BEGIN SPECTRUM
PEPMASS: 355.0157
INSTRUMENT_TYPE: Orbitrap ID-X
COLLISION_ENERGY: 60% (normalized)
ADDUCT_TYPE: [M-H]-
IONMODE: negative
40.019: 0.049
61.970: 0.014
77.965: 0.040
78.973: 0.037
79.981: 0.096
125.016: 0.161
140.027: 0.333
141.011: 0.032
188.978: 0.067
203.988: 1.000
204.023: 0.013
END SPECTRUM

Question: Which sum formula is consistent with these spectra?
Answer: C14H13ClN2O5S
Question: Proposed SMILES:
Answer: Cc1cc(Cl)ccc1S(=O)(=O)N1CCc2onc(C(=O)O)c2C1
